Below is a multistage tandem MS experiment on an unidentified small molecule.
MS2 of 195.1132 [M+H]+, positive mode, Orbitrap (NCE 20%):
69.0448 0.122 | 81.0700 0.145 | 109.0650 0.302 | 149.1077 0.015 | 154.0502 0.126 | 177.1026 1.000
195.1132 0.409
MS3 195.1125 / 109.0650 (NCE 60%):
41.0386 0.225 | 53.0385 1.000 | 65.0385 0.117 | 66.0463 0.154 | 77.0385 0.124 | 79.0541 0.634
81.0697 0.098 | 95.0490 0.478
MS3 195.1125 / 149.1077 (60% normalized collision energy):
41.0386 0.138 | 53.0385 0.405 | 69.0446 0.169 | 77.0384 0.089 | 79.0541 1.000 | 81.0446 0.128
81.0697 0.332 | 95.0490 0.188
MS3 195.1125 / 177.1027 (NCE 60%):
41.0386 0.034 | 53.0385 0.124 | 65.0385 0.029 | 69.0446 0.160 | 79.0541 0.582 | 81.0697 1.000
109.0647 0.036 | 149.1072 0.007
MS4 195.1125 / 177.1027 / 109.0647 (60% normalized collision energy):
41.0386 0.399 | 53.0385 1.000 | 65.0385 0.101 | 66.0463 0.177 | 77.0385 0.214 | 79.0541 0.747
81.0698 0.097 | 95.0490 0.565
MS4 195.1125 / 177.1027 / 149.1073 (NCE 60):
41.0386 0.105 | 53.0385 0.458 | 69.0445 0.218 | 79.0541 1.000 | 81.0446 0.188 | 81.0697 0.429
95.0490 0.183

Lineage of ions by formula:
C10H15N2O2+, minus C3H6N2O gives C7H9O+
C10H15N2O2+, minus CH2O2 gives C9H13N2+
C10H15N2O2+, minus H2O gives C10H13N2O+, minus C3H4N2 gives C7H9O+
C10H15N2O2+, minus H2O gives C10H13N2O+, minus CO gives C9H13N2+
Question: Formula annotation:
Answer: C10H14N2O2
Question: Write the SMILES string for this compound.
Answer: O=C(O)C1CCCCC1n1cccn1
Question: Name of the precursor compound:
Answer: 2-(1H-pyrazol-1-yl)cyclohexane-1-carboxylic acid
